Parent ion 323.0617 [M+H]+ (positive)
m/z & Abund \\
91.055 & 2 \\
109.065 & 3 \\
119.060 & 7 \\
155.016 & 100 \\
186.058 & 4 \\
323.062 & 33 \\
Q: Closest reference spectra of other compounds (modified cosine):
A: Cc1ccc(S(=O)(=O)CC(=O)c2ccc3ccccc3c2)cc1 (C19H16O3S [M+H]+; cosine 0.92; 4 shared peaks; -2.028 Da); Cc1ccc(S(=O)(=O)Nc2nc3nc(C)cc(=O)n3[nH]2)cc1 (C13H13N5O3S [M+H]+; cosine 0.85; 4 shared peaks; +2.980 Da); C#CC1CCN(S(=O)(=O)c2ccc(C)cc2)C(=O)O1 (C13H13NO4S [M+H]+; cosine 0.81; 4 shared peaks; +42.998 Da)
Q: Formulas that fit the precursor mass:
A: C15H15ClN2O2S (+0.5 ppm), C12H10N4O7 (-1.6 ppm), C12H19Cl2F3S (+2.4 ppm), C7H19ClN4O4S2 (+2.5 ppm); 48 CHNOPSFCl formulas within 5 ppm
Q: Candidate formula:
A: C15H15ClN2O2S
Q: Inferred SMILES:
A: c1cc(C(=NC)NS(=O)(=O)c2ccc(C)cc2)ccc1Cl
Q: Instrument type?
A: Orbitrap ID-X
Q: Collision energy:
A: NCE 20%
